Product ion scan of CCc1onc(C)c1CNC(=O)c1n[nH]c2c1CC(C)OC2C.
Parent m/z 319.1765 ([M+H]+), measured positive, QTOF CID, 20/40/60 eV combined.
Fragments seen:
major [30-100%]: m/z 124.0764 135.0562 179.0824
moderate [5-30%]: m/z 112.0765 196.1088 208.1089 319.1769
minor [0-5%]: m/z 80.0499
CCS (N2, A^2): 260.8
